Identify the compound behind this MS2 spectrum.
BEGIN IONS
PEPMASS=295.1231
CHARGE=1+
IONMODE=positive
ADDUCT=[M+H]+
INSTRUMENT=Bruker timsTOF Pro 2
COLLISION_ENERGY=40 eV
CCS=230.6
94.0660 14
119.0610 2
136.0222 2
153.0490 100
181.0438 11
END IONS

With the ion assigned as [M+H]+, the free molecule has mass 295.1231 - 1.0073 = 294.1158.
formula_candidates=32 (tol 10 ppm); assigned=C13H18N4O2S; error=+2.6 ppm; rdbe=7
How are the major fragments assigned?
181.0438 C8H9N2OS+, loss of C5H10N2O
153.0490 C7H9N2S+, loss of C6H10N2O2
94.0660 C6H8N+, loss of C7H11N3O2S
Matched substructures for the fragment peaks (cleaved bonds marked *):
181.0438 *C(=O)CSc1nc(C)cc(C)n1
153.0490 *CSc1nc(C)cc(C)n1
Our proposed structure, Cc1cc(C)nc(SCC(=O)N2CCCC2C(N)=O)n1, matches the formula C13H18N4O2S.
